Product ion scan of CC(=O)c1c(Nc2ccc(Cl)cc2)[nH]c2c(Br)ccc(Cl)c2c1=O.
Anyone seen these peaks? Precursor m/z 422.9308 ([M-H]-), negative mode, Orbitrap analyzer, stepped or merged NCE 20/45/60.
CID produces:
strong (>30%): 78.918 [Br-] 422.929 [C17H10BrCl2N2O2-]
medium (5-30%): 228.916 380.919 [C15H8BrCl2N2O-]
weak (<5%): 65.998 147.996 151.006 191.945 203.921 300.993 [C15H7Cl2N2O-]
